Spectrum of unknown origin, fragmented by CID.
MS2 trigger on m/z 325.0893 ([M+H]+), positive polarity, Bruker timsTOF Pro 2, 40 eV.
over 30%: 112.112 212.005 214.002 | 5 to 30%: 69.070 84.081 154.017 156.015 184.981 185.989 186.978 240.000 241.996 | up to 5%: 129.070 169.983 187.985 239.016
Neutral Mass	324.0812
Precursor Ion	C14H18ClN4OS+
Fragments	240.000 C9H7ClN3OS+, 212.005 C8H7ClN3S+, 185.989 C6H5ClN3S+, 154.017 C6H5ClN3+, 112.112 C7H14N+
Formula	C14H17ClN4OS
Rdbe	8
Groups	amide, thioether, pyridine, imidazole, aryl chloride
Smiles	CC(Sc1nc2ncc(Cl)cc2[nH]1)C(=O)NC1CCCC1
